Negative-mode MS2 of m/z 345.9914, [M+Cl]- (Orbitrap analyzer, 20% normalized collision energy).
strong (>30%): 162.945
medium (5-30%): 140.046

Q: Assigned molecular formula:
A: C12H13N3OS3
Q: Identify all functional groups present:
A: amide; thioether; benzene ring
Q: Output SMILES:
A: CSc1nsc(SCCC(=O)Nc2ccccc2)n1
